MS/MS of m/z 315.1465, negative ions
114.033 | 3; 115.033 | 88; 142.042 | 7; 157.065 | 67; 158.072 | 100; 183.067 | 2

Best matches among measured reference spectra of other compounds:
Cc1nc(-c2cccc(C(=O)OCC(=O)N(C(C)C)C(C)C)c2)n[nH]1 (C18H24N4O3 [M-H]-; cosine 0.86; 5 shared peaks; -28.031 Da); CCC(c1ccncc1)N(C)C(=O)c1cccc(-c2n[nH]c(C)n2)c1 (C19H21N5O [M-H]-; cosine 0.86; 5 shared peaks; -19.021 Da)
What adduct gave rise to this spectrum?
[M-H]-
Possible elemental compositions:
C8H22ClFN8O2 (-0.2 ppm), C16H20N4O3 (+0.7 ppm), C16H28O2S2 (+2.2 ppm), C13H27ClF2N2S (-4.4 ppm); 38 CHNOPSFCl formulas within 10 ppm
Which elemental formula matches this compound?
C16H20N4O3
Identify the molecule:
1-[(propan-2-yl)carbamoyl]ethyl 3-(5-methyl-1H-1,2,4-triazol-3-yl)benzoate
Best-matching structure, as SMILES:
Cc1nc(-c2cccc(C(=O)OC(C)C(=O)NC(C)C)c2)n[nH]1
Instrument:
Bruker timsTOF Pro 2
Collision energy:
60 eV
CCS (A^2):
179.7
